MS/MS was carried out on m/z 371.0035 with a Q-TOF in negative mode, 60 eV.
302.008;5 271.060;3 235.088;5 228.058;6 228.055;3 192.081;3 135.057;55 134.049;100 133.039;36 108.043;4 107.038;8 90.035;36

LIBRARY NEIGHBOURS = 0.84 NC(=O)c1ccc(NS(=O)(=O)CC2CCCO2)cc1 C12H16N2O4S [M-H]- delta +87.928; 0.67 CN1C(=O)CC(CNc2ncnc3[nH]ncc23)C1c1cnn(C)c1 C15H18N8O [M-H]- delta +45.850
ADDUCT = [M-H]-
FORMULA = C15H14Cl2N2O3S
FRAGMENTS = 135.057 C7H7N2O-; 134.049 C7H6N2O-; 90.035 C6H4N-
SMILES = Cc1cc(Cl)c(C)c(S(=O)(=O)Nc2cccc(C(N)=O)c2)c1Cl
